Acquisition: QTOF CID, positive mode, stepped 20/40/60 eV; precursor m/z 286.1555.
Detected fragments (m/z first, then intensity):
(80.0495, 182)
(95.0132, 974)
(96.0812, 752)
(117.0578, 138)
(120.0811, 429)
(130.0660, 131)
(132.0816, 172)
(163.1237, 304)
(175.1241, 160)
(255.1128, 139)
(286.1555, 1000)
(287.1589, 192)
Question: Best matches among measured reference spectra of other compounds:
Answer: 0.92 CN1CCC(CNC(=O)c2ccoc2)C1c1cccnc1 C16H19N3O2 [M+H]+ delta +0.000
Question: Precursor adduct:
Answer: [M+H]+
Question: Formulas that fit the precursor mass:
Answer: C9H19N9S (-0.7 ppm), C16H19N3O2 (+1.7 ppm), C11H25FNO4P (-8.1 ppm); 20 CHNOPSFCl formulas within 10 ppm
Question: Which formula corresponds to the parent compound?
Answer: C16H19N3O2
Question: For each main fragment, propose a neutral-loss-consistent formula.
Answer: 255.1128 C15H15N2O2+, 175.1241 C11H15N2+, 163.1237 C10H15N2+, 132.0816 C9H10N+, 120.0811 C8H10N+, 96.0812 C6H10N+, 95.0132 C5H3O2+, 80.0495 C5H6N+
Question: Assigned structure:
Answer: CN1CCC(CNC(=O)c2ccco2)C1c1cccnc1
